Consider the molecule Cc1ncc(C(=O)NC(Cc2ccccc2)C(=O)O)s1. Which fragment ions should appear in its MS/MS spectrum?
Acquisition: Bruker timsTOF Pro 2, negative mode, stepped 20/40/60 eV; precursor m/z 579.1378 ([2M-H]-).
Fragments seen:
mass	Abundance [%]	Ion
289.065	100.0	C14H13N2O3S-
98.007	17.9	C4H4NS-
146.062	13.5	C9H8NO-
111.987	4.2	C4H2NOS-
91.056	3.8	C7H7-
